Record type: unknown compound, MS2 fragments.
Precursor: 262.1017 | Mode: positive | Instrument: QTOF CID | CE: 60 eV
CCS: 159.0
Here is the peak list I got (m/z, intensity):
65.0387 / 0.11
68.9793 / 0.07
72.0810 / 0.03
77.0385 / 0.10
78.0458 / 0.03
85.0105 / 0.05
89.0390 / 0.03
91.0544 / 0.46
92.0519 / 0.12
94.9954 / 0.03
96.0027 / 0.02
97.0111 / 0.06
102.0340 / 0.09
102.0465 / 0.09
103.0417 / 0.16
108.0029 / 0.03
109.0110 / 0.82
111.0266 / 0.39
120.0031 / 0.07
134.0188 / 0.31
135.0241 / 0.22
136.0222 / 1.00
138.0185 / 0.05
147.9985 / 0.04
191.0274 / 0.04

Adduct [M+H]+ -> M = 262.1017 - 1.0073 = 261.0944 Da
Got 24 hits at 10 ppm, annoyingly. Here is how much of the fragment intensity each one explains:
C10H16FN3O2S -1.2 ppm, 87%
C5H17ClFN7S +2.1 ppm, 66%
C11H20NO2PS -3.1 ppm, 92%
C13H15N3OS +3.2 ppm, 90%
C12H20ClNOS -3.8 ppm, 50%
Tied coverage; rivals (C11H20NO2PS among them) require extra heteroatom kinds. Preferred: C13H15N3OS, +3.2 ppm, RDBE 8.
Identify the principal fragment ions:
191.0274 C9H7N2OS+, loss of pyrrolidine (C4H9N)
97.0111 C5H5S+, loss of C8H11N3O
85.0105 C4H5S+, loss of C9H11N3O
72.0810 C4H10N+, loss of C9H6N2OS
Cleavage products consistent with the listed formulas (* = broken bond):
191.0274 *C(=O)c1cc(-c2ccc(C)s2)[nH]n1
97.0111 *c1ccc(C)s1
85.0105 *c1ccc(*)s1
72.0810 *N1CCCC1
Formula C13H15N3OS - structure c1cc(-c2cc(C(=O)N3CCCC3)n[nH]2)sc1C.
